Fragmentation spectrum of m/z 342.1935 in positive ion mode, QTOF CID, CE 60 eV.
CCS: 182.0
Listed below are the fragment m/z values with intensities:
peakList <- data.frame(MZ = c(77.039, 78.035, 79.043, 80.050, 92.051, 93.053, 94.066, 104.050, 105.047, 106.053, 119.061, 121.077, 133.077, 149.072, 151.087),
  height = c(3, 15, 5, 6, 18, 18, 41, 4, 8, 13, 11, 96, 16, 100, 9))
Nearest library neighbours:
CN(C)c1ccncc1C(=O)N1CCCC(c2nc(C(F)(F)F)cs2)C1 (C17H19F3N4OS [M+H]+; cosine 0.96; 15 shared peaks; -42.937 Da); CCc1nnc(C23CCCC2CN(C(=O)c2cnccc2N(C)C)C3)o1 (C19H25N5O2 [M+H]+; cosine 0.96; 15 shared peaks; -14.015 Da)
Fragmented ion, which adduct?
[M+H]+
Candidate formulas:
C18H23N5O2 (+3.1 ppm), C13H24ClN9 (+5.6 ppm), C13H23F4N5O (+6.9 ppm), C15H29F2NO3S (+7.6 ppm); 30 CHNOPSFCl formulas within 10 ppm
Predicted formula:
C18H23N5O2
Molecular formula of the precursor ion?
C18H24N5O2+
2D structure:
Cc1nnc(C23CCCC2CN(C(=O)c2cnccc2N(C)C)C3)o1
